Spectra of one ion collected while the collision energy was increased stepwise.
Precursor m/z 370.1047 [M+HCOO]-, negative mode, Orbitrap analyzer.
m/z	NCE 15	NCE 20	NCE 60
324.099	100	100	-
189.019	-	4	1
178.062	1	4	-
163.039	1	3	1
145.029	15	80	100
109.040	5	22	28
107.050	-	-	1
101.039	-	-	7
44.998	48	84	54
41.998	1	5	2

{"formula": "C17H15N3O4", "smiles": "Cc1ccc(=O)n(CCNC(=O)c2cc(=O)c3ccccc3o2)n1"}
